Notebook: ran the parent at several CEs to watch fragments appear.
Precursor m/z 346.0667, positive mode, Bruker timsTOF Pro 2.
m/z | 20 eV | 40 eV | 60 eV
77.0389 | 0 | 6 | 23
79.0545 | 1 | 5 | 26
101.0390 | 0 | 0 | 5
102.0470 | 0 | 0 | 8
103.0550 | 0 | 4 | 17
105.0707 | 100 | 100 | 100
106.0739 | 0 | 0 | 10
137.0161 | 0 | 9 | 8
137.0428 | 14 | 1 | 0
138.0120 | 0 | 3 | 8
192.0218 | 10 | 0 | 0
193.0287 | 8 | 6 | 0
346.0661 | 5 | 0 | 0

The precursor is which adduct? [M+H]+. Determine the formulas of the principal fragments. 137.0428 C8H9S+; 105.0707 C8H9+; 103.0550 C8H7+; 79.0545 C6H7+; 77.0389 C6H5+. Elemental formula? C18H16ClNO2S. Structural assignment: Cc1ccc(CS(=O)Cc2coc(-c3ccccc3Cl)n2)cc1.
